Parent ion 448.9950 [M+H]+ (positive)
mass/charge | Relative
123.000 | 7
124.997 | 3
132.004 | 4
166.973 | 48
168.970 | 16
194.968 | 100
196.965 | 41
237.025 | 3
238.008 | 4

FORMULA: C20H14Cl2N2O2S2
GROUPS: amide; benzene ring; thiophene; aryl chloride
SMILES: O=C(NCCNC(=O)c1sc2ccccc2c1Cl)c1sc2ccccc2c1Cl
INSTRUMENT: Bruker timsTOF Pro 2
COLLISION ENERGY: 60 eV
CCS: 204.7
